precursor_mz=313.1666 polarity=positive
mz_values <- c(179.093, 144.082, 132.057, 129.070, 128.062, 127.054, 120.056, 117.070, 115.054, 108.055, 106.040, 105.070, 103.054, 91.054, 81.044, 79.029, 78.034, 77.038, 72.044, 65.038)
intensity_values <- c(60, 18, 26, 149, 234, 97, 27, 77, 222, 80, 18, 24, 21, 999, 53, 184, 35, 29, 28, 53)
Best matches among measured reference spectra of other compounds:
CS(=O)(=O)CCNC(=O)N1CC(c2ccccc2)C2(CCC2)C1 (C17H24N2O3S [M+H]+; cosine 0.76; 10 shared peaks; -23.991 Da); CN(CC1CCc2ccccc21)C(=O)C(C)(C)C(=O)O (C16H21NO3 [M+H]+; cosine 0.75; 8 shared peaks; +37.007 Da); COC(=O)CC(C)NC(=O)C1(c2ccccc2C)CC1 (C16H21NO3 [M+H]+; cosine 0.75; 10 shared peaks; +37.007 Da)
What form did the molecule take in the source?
[M+H]+
Give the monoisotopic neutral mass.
312.1586
Provide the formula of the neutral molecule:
C17H20N4O2
Fragment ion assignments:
129.070 C10H9+; 128.062 C10H8+; 115.054 C9H7+; 91.054 C7H7+; 79.029 C4H3N2+
Substructure-indicative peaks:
77.038 = phenyl
Anyone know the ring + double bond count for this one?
10
Detected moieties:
amide, alcohol, benzene ring
What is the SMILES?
CCNC(=O)c1ccc(N2CC(CO)(c3ccccc3)C2)nn1
MS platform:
Bruker timsTOF Pro 2
Energy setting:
60 eV
CCS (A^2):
180.4
